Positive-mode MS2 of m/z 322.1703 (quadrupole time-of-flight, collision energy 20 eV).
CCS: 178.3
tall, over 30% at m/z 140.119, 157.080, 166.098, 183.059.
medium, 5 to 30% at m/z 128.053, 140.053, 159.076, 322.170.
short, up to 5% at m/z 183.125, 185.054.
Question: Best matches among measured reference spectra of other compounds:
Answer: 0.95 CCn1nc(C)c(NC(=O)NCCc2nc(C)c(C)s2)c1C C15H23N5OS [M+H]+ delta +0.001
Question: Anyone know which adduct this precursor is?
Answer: [M+H]+
Question: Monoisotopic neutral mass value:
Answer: 321.1623
Question: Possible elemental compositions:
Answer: C15H23N5OS (+2.2 ppm), C12H21F6N3 (-2.9 ppm), C17H21F2N3O (-7.0 ppm); 26 CHNOPSFCl formulas within 10 ppm
Question: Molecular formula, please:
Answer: C15H23N5OS
Question: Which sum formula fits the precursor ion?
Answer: C15H24N5OS+
Question: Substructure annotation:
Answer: urea; pyrazole; thiazole
Question: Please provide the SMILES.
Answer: CCn1nc(C)c(NC(=O)NCC(C)c2nc(C)cs2)c1C
